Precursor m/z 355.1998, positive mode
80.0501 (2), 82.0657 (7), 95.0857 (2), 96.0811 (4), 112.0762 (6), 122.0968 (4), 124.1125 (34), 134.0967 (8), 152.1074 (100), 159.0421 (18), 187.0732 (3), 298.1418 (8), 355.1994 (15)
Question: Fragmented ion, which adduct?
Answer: [M+H]+
Question: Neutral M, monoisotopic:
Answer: 354.1919
Question: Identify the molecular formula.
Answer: C19H25F3N2O
Question: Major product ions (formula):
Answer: 159.0421 C8H6F3+; 152.1074 C9H14NO+; 124.1125 C8H14N+
Question: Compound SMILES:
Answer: CC(CNC(=O)C1CCN(C2CC2)CC1)c1ccc(C(F)(F)F)cc1
Question: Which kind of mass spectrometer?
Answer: Bruker timsTOF Pro 2
Question: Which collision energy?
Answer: 40 eV
Question: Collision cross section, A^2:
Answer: 176.6
